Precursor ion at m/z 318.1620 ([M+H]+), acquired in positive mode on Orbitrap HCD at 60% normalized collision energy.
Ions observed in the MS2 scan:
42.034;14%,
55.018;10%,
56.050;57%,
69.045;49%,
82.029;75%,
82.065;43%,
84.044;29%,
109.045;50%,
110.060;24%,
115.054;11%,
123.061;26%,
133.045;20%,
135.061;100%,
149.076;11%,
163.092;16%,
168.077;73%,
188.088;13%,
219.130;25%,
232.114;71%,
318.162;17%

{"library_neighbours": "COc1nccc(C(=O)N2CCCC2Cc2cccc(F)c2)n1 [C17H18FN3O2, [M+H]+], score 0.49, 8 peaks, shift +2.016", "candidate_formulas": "C10H20FN9S (+0.3 ppm), C11H26Cl2FN5 (-0.6 ppm), C14H21F2N3O3 (-1.2 ppm), C17H20FN3O2 (+2.4 ppm), C9H24FN5O4S (+4.5 ppm); 15 CHNOPSFCl formulas within 5 ppm", "formula": "C17H20FN3O2", "fragments": "168.077 C7H10N3O2+, 163.092 C11H12F+, 135.061 C9H8F+, 133.045 C9H6F+, 123.061 C8H8F+, 109.045 C7H6F+, 82.065 C5H8N+, 56.050 C3H6N+", "smiles": "Cn1c(N2CCC(c3cccc(F)c3)CC2)cc(=O)n(C)c1=O"}
